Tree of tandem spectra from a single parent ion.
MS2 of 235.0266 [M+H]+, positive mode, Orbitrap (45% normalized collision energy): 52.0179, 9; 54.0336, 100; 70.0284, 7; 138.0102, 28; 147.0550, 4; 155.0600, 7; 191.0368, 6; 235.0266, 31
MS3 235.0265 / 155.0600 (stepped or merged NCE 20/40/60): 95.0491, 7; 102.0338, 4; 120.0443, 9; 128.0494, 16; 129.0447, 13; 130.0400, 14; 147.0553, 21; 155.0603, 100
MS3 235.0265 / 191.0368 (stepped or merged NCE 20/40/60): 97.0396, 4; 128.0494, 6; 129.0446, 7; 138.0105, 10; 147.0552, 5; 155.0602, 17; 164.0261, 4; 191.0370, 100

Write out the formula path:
C11H8ClN2O2+, minus CHClO2 gives C10H7N2+
C11H8ClN2O2+, minus CO2 gives C10H8ClN2+
Q: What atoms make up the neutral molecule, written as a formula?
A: C11H7ClN2O2
Q: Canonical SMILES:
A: O=C(O)c1cnc(-c2ccccc2Cl)nc1
Q: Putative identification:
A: 2-(2-CHLOROPHENYL)PYRIMIDINE-5-CARBOXYLIC ACID
